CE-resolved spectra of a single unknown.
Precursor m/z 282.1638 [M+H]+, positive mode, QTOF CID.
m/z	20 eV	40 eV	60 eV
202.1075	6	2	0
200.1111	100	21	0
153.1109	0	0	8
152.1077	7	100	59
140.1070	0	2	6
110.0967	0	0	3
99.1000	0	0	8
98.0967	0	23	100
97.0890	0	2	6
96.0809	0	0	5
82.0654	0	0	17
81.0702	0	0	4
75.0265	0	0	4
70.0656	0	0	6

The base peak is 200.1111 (C10H18NOS+) when the collision energy is low and 98.0967 (C6H12N+) when it is high.
{"formula": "C14H23N3OS", "smiles": "CSCCC(=O)N1CCCCC1Cn1cc(C)cn1"}
